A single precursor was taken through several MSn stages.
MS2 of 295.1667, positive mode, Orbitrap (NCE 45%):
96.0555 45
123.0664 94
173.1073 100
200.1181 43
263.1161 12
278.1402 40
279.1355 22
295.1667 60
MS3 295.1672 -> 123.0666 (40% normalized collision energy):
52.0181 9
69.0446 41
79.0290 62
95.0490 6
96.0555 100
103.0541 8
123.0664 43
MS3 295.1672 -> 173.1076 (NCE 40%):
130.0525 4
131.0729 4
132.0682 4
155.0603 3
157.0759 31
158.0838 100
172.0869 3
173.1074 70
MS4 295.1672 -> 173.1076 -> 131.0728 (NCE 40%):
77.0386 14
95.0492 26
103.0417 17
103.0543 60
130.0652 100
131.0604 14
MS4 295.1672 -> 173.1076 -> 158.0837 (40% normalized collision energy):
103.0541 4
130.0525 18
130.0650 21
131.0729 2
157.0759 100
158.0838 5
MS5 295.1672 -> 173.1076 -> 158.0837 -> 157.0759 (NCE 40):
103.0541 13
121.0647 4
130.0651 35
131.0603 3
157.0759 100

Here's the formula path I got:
C16H19N6+ -(C11H12N2)-> C5H7N4+
C16H19N6+ -(C5H6N4)-> C11H13N2+ -(C2H4N)-> C9H9N+
C16H19N6+ -(C5H6N4)-> C11H13N2+ -(CH3)-> C10H10N2+ -(H)-> C10H9N2+
{"adduct": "[M+H]+", "formula": "C16H18N6", "smiles": "c1cnc(CNc2ncnc3ccc(C(C)C)cc23)nc1N", "name": "N-[(4-aminopyrimidin-2-yl)methyl]-6-(propan-2-yl)quinazolin-4-amine"}
